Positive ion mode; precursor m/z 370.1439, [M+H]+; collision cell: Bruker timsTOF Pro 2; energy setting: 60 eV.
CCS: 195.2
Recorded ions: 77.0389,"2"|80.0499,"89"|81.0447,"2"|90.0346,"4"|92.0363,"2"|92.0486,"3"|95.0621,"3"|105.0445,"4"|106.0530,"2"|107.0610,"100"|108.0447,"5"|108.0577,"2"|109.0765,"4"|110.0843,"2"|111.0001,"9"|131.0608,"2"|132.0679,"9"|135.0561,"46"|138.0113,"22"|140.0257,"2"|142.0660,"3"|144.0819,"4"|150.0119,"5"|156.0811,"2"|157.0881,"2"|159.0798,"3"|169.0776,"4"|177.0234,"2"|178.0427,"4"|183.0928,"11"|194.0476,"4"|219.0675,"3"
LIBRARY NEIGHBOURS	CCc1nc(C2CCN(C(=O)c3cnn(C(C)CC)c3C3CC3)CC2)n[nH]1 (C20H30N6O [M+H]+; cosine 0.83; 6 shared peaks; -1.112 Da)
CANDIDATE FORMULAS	C15H21FN5O3P (+0.1 ppm), C17H25ClN3O2P (-1.8 ppm), C19H20ClN5O (+2.7 ppm), C16H24ClN5OS (-6.5 ppm), C14H22F3N3O3S (+8.7 ppm); 86 CHNOPSFCl formulas within 10 ppm
FORMULA	C19H20ClN5O
SMILES	CC(C)c1c(NC(=O)c2c[nH]nc2C2CC2)cnn1-c1ccc(Cl)cc1
NAME	N-[1-(4-chlorophenyl)-5-(propan-2-yl)-1H-pyrazol-4-yl]-3-cyclopropyl-1H-pyrazole-4-carboxamide
